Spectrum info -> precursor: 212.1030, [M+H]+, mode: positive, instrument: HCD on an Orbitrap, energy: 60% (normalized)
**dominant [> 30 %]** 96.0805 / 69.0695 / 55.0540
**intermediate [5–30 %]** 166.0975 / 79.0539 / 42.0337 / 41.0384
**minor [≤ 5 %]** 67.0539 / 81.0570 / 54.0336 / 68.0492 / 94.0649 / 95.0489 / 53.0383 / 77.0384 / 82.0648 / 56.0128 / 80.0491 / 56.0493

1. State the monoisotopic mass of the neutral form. 211.0957
2. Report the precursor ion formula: C9H14N3O3+
3. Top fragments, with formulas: 166.0975 C8H12N3O+, 69.0695 C5H9+, 55.0540 C4H7+
4. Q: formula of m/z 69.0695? C5H9+
5. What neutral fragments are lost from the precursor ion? CH2O2 (formic acid (or H2O + CO)) to 166.0975
6. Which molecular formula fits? C9H13N3O3
7. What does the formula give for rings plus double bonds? 5
8. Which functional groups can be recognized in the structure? carboxylic acid
9. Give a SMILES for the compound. O=C(O)Cn1nc2n(c1=O)CCCCC2
